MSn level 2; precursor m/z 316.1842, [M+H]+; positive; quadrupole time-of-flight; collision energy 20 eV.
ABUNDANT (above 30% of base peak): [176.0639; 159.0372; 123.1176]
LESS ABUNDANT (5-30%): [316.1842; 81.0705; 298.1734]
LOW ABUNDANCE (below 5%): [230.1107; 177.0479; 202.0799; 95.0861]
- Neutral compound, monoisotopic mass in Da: 315.1758
- What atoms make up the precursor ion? C15H24F2N3O2+
- Identify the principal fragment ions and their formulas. 298.1734 C15H22F2N3O+; 176.0639 C6H8F2N3O+; 159.0372 C6H5F2N2O+; 123.1176 C9H15+; 81.0705 C6H9+
- How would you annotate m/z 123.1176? C9H15+
- Losses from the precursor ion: H2O (water) to 298.1734
- Which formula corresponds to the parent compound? C15H23F2N3O2
- rdbe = 5
- Moieties: amide, alcohol, pyrazole
- Predicted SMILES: Cc1cc(C(=O)NC(C(C)C)C2(CO)CCC2)nn1C(F)F
- Identify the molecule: 1-(difluoromethyl)-N-{1-[1-(hydroxymethyl)cyclobutyl]-2-methylpropyl}-5-methyl-1H-pyrazole-3-carboxamide
